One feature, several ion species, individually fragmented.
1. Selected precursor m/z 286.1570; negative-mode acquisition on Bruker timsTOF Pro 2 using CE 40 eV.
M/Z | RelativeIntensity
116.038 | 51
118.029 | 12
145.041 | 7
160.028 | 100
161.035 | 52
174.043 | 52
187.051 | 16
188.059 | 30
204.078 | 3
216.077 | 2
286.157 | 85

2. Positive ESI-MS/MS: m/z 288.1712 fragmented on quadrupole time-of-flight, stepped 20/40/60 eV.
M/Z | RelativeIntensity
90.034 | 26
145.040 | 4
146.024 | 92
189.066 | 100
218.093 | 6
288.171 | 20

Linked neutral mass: 287.1643 from 286.1570 as [M-H]-; 287.1639 from 288.1712 as [M+H]+
Provide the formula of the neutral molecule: C16H21N3O2
What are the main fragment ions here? from the [M-H]- precursor, 188.059 C10H8N2O2-; 187.051 C10H7N2O2-; 145.041 C8H5N2O-; 116.038 C7H4N2-
Resolved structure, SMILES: CC(CNc1nc2ccccc2c(=O)n1CCO)C1CC1
